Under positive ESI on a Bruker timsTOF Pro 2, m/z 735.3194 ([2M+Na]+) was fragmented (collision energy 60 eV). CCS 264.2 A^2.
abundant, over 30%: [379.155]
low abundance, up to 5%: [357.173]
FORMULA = C19H21FN4O2
